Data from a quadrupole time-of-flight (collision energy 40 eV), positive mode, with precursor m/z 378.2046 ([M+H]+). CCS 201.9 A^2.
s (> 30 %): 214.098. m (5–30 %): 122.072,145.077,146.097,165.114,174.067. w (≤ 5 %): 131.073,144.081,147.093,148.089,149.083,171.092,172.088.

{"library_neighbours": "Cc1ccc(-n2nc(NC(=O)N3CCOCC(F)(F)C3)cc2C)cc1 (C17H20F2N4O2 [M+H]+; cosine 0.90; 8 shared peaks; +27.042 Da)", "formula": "C20H23N7O", "groups": "urea; benzene ring; piperazine; pyrazole", "smiles": "Cc1ccc(-n2nc(NC(=O)N3CCN(c4cnccn4)CC3)cc2C)cc1"}
